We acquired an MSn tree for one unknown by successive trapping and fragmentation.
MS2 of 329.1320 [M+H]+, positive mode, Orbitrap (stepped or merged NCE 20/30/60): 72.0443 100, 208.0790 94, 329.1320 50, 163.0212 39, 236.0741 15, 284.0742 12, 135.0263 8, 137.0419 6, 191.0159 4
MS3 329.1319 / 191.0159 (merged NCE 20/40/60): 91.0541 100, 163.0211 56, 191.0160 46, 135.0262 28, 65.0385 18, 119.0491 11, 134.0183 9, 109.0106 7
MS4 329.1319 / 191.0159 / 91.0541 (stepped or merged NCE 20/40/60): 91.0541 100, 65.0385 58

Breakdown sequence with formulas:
C18H21N2O2S+, minus C8H14N2 gives C10H7O2S+
1. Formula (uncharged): C18H20N2O2S
2. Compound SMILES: CN(C)C(=O)c1cc2c(s1)CCC(C(=O)Nc1ccccc1)C2
3. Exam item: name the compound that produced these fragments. N2,N2-DIMETHYL-N5-PHENYL-4,5,6,7-TETRAHYDRO-1-BENZOTHIOPHENE-2,5-DICARBOXAMIDE
